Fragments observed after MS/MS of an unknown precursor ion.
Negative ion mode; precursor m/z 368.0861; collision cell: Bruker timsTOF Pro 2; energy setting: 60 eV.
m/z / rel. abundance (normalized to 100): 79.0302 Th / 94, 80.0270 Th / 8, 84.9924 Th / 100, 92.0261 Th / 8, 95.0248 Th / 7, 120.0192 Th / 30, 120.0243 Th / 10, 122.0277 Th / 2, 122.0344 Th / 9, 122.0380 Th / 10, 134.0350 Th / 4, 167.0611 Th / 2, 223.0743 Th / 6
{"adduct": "[M-H]-", "precursor_ion": "C16H13F3N3O4-", "fragments": "122.0344 C5H4N3O-, 120.0192 C5H2N3O-, 79.0302 C4H3N2-", "formula": "C16H14F3N3O4", "rdbe": "10", "groups": "carboxylic acid, amide, benzene ring, trifluoromethyl", "smiles": "CC(C)(NC(=O)c1cnc(C(=O)O)cn1)c1ccc(OC(F)(F)F)cc1"}
